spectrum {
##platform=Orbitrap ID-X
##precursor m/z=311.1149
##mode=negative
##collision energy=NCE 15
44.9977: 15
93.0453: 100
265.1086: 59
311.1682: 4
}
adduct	[M+HCOO]-
formula	C15H14N4O
class	N-alkylindoles
smiles	Cn1ccc2cc(NC(=O)Nc3cccnc3)ccc21
